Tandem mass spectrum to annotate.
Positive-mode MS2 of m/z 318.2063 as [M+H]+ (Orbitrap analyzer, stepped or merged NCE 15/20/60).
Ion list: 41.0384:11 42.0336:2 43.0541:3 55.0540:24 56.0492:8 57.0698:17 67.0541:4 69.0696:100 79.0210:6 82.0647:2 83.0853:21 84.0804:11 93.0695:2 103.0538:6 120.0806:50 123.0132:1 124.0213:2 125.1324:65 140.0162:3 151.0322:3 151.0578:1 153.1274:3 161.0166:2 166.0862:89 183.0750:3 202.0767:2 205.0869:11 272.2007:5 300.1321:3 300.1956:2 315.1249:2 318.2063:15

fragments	166.0862 C9H12NO2+, 125.1324 C9H17+, 120.0806 C8H10N+, 83.0853 C6H11+, 69.0696 C5H9+, 57.0698 C4H9+, 55.0540 C4H7+, 41.0384 C3H5+
diagnostic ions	120.0806 = phenylalanine immonium; 57.0698 = butyl cation
formula	C19H27NO3
rdbe	7
smiles	CC(C)C1CCC(C(=O)NC(Cc2ccccc2)C(=O)O)CC1
name	nateglinide
